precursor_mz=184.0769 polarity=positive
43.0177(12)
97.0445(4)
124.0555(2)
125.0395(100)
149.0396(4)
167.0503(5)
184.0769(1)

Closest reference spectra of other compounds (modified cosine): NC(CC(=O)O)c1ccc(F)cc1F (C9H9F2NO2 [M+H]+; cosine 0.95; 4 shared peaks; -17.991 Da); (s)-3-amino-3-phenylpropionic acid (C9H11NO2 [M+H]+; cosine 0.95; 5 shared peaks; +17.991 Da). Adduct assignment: [M+H]+. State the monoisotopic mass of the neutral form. 183.0696. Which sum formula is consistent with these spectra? C9H10FNO2. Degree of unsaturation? 5. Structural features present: carboxylic acid, primary amine, benzene ring, aryl fluoride. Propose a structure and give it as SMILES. O=C(O)CC(N)c1cccc(F)c1. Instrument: Orbitrap ID-X. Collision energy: NCE 20.
